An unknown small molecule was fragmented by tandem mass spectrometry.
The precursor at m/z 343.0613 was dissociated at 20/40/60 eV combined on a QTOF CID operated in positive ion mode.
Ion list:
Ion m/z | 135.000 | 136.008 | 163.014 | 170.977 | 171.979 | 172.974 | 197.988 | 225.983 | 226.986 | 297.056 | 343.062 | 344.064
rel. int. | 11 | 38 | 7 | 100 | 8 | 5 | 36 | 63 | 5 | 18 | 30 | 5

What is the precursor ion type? [M+H]+
Neutral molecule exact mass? 342.0538
Precursor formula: C15H17Cl2N2O3+
Major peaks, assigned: 297.056 C14H15Cl2N2O+, 225.983 C10H6Cl2NO+, 197.988 C9H6Cl2N+
What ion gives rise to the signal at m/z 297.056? C14H15Cl2N2O+
What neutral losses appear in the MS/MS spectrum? CH2O2 (formic acid (or H2O + CO)) to 297.056
Assigned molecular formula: C15H16Cl2N2O3
How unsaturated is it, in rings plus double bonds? 8
List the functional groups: carboxylic acid; tertiary amine; benzene ring; aryl chloride
What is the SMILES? CCCN(CC(=O)O)Cc1coc(-c2cc(Cl)cc(Cl)c2)n1
